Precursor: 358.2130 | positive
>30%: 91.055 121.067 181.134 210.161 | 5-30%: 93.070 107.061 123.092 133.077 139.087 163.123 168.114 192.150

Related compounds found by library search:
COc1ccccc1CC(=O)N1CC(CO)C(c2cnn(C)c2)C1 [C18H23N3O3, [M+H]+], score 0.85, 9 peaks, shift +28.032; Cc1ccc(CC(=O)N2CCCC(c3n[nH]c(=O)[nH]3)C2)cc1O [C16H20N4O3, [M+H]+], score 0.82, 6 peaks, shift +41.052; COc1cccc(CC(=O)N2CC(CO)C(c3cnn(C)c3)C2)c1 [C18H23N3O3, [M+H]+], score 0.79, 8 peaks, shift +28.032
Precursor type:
[M+H]+
Molecular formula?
C20H27N3O3
Any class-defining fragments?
91.055 = benzyl/tropylium
Moieties:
amide, alcohol, methoxy, benzene ring, pyrrolidine, pyrazole
Tentative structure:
COc1ccccc1CC(=O)N1CC(CO)C(c2cnn(C(C)C)c2)C1
Which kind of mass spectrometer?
Bruker timsTOF Pro 2
Which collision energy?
40 eV
Collision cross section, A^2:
192.3
